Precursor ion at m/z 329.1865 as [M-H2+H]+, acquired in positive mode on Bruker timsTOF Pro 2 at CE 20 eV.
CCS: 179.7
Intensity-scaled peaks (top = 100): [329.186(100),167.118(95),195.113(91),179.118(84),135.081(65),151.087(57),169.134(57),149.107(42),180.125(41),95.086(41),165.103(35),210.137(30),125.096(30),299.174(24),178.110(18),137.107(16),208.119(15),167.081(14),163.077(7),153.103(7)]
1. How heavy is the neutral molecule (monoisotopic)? 330.1943
2. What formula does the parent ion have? C19H25N2O3+
3. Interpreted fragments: 195.113 C10H15N2O2+, 179.118 C10H15N2O+, 167.118 C9H15N2O+
4. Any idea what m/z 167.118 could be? C9H15N2O+
5. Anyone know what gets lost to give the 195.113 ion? C9H10O
6. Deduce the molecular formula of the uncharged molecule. C19H26N2O3
7. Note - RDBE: 8
8. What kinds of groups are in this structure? methoxy, benzene ring
9. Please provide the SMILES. CCc1ccccc1OCc1nc(C2(COC)CCCCC2)no1
